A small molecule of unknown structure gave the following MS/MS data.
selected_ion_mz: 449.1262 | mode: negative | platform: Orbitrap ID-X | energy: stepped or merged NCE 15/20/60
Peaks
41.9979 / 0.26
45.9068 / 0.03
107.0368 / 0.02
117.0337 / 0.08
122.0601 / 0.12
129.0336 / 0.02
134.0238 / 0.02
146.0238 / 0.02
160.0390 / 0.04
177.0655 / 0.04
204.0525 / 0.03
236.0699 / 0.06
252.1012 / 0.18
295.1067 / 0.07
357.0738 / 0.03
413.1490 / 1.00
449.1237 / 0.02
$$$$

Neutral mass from [M+Cl]-: 449.1262 - 34.9694 = 414.1568 Da.
For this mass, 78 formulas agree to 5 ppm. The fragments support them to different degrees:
C19H23N6O3P -0.3 ppm, 49%
C20H23ClN6O2 -0.7 ppm, 49%
C18H19FN8O3 +0.9 ppm, 49%
C25H22N2O4 -2.8 ppm, 49%
Equal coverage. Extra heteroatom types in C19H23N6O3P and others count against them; C25H22N2O4 stands (-2.8 ppm, RDBE 16).
Going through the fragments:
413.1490 C25H21N2O4-, loss of hydrogen chloride (ClH)
295.1067 C17H15N2O3-, loss of C8H7ClO
122.0601 C7H8NO-, loss of C18H14ClNO3
117.0337 C8H5O-, loss of C17H17ClN2O3
41.9979 CNO-, loss of C24H22ClNO3; cyanate
Annotated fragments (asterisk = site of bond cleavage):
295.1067 *C(=O)NC(Cc1ccccc1)C(=O)Nc1cccc(OC)c1
122.0601 *Nc1cccc(OC)c1
117.0337 *c1cc2ccccc2o1
Compound: EiM08-08779. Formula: C25H22N2O4. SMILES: COc1cccc(NC(=O)C(Cc2ccccc2)NC(=O)c2cc3ccccc3o2)c1.
